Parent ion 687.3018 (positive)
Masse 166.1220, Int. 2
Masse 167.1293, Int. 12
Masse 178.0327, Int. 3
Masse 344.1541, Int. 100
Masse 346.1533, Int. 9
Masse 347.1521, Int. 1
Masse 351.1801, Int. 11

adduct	[2M+H]+
formula	C17H21N5OS
fragments	344.1541 C17H22N5OS+, 178.0327 C9H8NOS+, 167.1293 C8H15N4+
smiles	Cc1oc(-c2ccsc2)nc1CN1CCn2c(nnc2C(C)C)C1
instrument	Bruker timsTOF Pro 2
collision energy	40 eV
ccs	255.3
